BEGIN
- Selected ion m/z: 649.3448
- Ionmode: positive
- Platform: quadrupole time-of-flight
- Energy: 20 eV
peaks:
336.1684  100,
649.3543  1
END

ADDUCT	[2M+Na]+
FORMULA	C18H23N3O2
PRECURSOR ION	C36H46N6NaO4+
